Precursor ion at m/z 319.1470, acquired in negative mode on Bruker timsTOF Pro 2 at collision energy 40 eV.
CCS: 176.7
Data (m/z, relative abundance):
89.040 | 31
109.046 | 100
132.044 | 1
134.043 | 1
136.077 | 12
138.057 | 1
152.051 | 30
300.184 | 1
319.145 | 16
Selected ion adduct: [M-H]-
Parent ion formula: C17H20FN2O3-
Fragment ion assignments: 152.051 C8H7FNO-, 136.077 C8H10NO-, 109.046 C7H6F-, 89.040 C7H5-
Lost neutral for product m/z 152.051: C9H13NO2
From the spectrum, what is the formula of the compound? C17H21FN2O3
Elucidated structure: Cc1c(F)cccc1C(=O)NC1CCC(=O)NC1C1CCCO1
